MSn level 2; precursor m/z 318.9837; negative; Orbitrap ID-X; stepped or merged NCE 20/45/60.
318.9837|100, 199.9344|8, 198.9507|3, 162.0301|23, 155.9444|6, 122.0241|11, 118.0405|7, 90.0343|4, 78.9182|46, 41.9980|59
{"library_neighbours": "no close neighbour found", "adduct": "[M-H]-", "formula": "C12H9BrN4O2", "fragments": "162.0301 C7H4N3O2-; 155.9444 C5H3BrN-; 118.0405 C6H4N3-; 78.9182 Br-; 41.9980 CNO-", "diagnostic_ions": "78.9182 = bromide, 41.9980 = cyanate", "smiles": "O=C(NNC(=O)c1cncc(Br)c1)c1cccnc1"}
